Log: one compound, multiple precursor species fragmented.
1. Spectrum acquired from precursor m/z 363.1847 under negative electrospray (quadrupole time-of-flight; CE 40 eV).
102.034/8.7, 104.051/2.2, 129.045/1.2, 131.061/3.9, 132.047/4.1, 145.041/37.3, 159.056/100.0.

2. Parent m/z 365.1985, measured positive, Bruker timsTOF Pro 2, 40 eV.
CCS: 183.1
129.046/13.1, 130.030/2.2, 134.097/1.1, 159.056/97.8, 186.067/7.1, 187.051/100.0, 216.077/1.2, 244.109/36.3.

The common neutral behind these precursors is 364.1920 from 363.1847 as [M-H]-, 364.1912 from 365.1985 as [M+H]+.
1. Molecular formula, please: C21H24N4O2
2. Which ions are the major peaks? from the [M-H]- precursor, 159.056 C9H7N2O-; 145.041 C8H5N2O-; 131.061 C8H7N2-; 102.034 C7H4N-
3. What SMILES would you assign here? CCN(CCCNC(=O)Cn1cnc2ccccc2c1=O)c1ccccc1
